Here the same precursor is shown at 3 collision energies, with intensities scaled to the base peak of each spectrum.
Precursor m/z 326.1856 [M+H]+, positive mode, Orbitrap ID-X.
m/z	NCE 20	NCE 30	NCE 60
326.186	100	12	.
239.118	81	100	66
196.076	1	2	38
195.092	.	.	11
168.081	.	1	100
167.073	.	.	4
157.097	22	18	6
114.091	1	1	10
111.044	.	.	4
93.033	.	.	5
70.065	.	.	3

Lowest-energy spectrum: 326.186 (C19H24N3O2+) on top. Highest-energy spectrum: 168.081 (C12H10N+) on top.
- Elemental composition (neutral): C19H23N3O2
- Please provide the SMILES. O=C(NCCN1CCOCC1)N(c1ccccc1)c1ccccc1
